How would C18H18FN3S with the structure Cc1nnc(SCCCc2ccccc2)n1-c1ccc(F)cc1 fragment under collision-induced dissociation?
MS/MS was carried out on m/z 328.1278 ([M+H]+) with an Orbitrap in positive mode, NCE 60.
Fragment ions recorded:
mass/charge   Intensity       label
-----------------------------------
    91.0539         100       C7H7+
   111.0475          23
   135.0346           5
   136.0555           8
   151.0661           9
   210.0496          67   C9H9FN3S+
